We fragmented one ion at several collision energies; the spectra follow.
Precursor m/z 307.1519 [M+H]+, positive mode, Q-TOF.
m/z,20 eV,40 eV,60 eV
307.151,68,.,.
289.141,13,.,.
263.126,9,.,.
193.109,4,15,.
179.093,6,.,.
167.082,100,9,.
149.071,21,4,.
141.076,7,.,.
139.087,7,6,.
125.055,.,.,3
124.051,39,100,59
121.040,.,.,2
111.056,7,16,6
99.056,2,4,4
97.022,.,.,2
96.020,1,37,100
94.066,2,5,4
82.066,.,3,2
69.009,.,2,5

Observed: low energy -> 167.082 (C8H11N2O2+) base peak; high energy -> 96.020 (C3H2N3O+) base peak.
fragments: 289.141 C13H17N6O2+, 193.109 C9H13N4O+, 167.082 C8H11N2O2+, 149.071 C8H9N2O+, 124.051 C5H6N3O+, 111.056 C5H7N2O+, 96.020 C3H2N3O+
formula: C13H18N6O3
smiles: CCn1ncc(C(=O)NC2COCC2Oc2cnn(C)c2)n1
